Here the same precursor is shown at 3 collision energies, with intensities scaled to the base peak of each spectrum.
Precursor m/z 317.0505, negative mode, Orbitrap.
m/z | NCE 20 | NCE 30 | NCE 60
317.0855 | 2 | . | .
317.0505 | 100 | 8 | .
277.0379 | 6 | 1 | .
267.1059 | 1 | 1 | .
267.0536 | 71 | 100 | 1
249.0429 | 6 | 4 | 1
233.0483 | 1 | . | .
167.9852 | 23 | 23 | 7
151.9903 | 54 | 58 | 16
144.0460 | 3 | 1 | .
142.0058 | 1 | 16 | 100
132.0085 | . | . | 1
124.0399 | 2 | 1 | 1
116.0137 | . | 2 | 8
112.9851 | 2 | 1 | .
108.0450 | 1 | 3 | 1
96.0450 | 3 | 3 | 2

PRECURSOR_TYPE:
[M-H]-
Major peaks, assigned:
267.0536 C12H12ClN2O3-; 167.9852 C7H3ClNO2-; 151.9903 C7H3ClNO-
Formula:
C13H13ClF2N2O3
Identify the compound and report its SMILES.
O=C1CCCC(C(=O)Nc2ccc(Cl)cc2OC(F)F)N1
